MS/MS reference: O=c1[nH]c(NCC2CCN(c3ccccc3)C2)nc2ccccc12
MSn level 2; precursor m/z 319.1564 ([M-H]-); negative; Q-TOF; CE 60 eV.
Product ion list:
strong (>30%): 92.050 117.047
medium (5-30%): 142.041 160.052 201.120
CCS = 186.8
